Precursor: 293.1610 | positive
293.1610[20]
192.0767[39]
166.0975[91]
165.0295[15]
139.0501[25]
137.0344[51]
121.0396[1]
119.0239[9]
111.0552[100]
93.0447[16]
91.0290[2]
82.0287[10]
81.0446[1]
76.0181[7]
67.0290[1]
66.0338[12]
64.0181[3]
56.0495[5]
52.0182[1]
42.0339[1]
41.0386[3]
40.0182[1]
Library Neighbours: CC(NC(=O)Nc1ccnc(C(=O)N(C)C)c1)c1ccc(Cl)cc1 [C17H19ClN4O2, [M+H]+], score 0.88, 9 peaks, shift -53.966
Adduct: [M+H]+
Formula: C14H20N4O3
Precursor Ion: C14H21N4O3+
Groups: amide; urea; pyridine
Smiles: CN(C)C(=O)c1cc(NC(=O)NC2(C)CCOC2)ccn1
Instrument: Orbitrap ID-X, MSn scans merged into one pseudo-MS2
Collision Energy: merged NCE 20/30/40/60
